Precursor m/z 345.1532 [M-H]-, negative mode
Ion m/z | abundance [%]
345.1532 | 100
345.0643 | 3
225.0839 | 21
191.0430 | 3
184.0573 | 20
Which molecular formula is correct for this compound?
C18H20F2N4O
Q: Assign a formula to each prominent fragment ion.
225.0839 C11H11F2N2O-
Loss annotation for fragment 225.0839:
C7H8N2
Proposed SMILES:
O=C(CN1CCn2nc(C3CC3)cc2C1)NCc1cc(F)cc(F)c1
MS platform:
Orbitrap ID-X
Collision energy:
NCE 20
